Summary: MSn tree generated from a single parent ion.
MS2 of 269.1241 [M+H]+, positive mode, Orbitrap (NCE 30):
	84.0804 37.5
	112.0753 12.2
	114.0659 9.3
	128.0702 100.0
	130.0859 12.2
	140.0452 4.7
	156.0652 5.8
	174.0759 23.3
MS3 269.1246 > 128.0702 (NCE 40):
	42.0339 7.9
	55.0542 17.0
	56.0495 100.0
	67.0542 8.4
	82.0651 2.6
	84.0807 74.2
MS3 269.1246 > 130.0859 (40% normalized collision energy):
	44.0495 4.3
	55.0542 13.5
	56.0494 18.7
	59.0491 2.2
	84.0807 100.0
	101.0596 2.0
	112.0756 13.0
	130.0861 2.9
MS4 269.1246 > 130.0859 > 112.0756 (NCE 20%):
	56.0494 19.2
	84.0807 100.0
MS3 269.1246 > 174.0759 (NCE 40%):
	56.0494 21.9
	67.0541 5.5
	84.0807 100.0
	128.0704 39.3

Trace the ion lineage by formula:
C11H17N4O4+ -(C5H7N3O2)-> C6H10NO2+
C11H17N4O4+ -(C5H5N3O2)-> C6H12NO2+ -(H2O)-> C6H10NO+
{"formula": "C11H16N4O4", "smiles": "n1oc(CNC(=O)N2CCCC(C(=O)O)C2)nc1C"}
